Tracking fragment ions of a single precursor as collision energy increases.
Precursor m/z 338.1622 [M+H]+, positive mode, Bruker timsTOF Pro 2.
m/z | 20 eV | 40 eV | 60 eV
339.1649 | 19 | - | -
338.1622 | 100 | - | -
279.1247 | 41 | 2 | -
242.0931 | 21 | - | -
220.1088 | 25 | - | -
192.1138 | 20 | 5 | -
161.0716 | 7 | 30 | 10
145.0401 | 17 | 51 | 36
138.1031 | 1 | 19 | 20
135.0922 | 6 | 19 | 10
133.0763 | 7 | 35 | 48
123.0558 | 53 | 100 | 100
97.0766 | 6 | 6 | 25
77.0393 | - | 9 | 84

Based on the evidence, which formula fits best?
C18H19N5O2
What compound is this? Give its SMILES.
Cc1c(C2C(c3nc(-c4ccccc4)no3)CC(=O)N2C)cnn1C
Identify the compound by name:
5-(1,5-dimethyl-1H-pyrazol-4-yl)-1-methyl-4-(3-phenyl-1,2,4-oxadiazol-5-yl)pyrrolidin-2-one
